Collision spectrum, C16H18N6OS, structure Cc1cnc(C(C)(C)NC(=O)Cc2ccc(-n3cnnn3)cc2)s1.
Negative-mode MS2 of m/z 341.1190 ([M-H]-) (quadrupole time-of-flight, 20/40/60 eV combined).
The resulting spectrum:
102.0349[0.04] "C7H4N-", 104.0508[0.52] "C7H6N-", 130.0528[0.14], 131.0607[0.09], 159.0673[1.00] "C8H7N4-", 240.1019[0.05], 241.1091[0.10], 251.0932[0.05], 264.1010[0.02], 279.1256[0.06], 313.1138[0.03], 341.1201[0.38] "C16H17N6OS-"
CCS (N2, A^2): 185.5
